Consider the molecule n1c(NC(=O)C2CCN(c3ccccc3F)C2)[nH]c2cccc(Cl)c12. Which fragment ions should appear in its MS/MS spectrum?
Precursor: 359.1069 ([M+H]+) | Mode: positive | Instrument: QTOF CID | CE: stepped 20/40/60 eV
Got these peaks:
69.0335	3 [C4H5O+]
95.0296	9 [C6H4F+]
105.0452	4
122.0406	49 [C7H5FN+]
124.0562	6 [C7H7FN+]
133.0639	16
148.0564	3 [C9H7FN+]
162.0720	12 [C10H9FN+]
164.0876	65 [C10H11FN+]
168.0328	89 [C7H7ClN3+]
174.0719	4 [C11H9FN+]
180.0330	9
192.0824	100 [C11H11FNO+]
194.0119	17 [C8H5ClN3O+]
248.0589	18 [C12H11ClN3O+]
359.1075	96 [C18H17ClFN4O+]
Collision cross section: 181.6
